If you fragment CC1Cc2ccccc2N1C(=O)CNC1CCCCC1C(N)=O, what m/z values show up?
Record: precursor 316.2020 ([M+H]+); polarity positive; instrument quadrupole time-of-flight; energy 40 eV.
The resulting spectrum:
79.054	14
81.070	78
109.065	88
110.097	59
126.092	14
134.097	51
138.092	100
155.119	19
CCS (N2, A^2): 181.2
